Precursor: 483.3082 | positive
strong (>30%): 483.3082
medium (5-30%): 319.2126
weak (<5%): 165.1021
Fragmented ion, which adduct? [M+H]+. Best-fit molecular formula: C26H38N6O3. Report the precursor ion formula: C26H39N6O3+. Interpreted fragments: 319.2126 C17H27N4O2+, 165.1021 C9H13N2O+. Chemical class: Organic acids and derivatives > Carboxylic acids and derivatives > Amino acids, peptides, and analogues. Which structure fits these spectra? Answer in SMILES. NC(=O)C(Cc1ccccc1)NC(=O)C(CCCN=C(N)N)NC(=O)C12CC3CC(CC(C3)C1)C2. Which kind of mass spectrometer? Orbitrap ID-X. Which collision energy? NCE 20%.
